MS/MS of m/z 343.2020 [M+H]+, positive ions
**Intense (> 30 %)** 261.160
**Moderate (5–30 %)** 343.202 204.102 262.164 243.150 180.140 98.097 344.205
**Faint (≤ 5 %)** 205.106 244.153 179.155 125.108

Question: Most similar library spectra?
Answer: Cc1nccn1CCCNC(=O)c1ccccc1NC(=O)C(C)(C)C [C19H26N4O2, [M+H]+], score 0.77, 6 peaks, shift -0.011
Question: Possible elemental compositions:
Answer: C13H26N8OS (-0.9 ppm), C20H26N2O3 (+1.1 ppm), C13H31FN4OS2 (+7.0 ppm), C17H30N2O3S (-8.7 ppm); 38 CHNOPSFCl formulas within 10 ppm
Question: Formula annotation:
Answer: C20H26N2O3
Question: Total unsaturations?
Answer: 9
Question: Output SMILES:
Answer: O=C(NCCCN(C(=O)C1CCC1)C1CC1)C1COc2ccccc21
Question: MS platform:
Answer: Bruker timsTOF Pro 2
Question: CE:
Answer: 20 eV
Question: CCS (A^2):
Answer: 186.7
